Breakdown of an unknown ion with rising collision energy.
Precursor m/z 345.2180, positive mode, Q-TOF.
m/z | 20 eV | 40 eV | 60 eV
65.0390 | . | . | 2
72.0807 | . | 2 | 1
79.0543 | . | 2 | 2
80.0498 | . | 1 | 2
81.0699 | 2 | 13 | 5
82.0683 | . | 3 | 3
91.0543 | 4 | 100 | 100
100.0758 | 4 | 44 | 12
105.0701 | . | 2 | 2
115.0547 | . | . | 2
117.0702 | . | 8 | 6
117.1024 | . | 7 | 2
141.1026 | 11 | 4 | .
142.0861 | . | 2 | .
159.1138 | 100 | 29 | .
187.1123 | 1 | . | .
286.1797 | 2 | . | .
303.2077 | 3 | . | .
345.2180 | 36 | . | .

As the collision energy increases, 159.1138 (C7H15N2O2+) gives way to 91.0543 (C7H7+) as the dominant ion.
Give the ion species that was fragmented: [M+H]+. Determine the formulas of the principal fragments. 159.1138 C7H15N2O2+; 141.1026 C7H13N2O+; 100.0758 C5H10NO+; 91.0543 C7H7+; 81.0699 C6H9+. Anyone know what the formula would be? C20H28N2O3. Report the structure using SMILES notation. C1CN(C(=O)C2CCC(c3ccccc3)CC2)CC(CNC(C)=O)O1.
